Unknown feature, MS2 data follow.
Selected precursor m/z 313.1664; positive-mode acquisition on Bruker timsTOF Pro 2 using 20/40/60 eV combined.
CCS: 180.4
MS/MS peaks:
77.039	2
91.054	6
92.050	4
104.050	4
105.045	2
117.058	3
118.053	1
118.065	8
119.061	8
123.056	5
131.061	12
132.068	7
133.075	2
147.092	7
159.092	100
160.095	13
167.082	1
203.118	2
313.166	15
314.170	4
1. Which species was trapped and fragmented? [M+H]+
2. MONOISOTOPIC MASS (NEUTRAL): 312.1586
3. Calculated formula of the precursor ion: C17H21N4O2+
4. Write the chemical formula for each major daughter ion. 159.092 C10H11N2+, 131.061 C8H7N2+, 119.061 C7H7N2+
5. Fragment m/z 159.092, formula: C10H11N2+
6. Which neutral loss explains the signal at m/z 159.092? C7H10N2O2
7. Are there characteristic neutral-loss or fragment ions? 77.039 = phenyl
8. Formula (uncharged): C17H20N4O2
9. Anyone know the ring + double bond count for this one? 10
10. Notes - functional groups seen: alcohol; aniline nitrogen; benzene ring; pyridine; imidazole
11. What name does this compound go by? 2-[(5-{[(1-ethyl-1H-1,3-benzodiazol-2-yl)methyl]amino}pyridin-2-yl)oxy]ethan-1-ol
12. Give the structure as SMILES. CCn1c(CNc2ccc(OCCO)nc2)nc2ccccc21
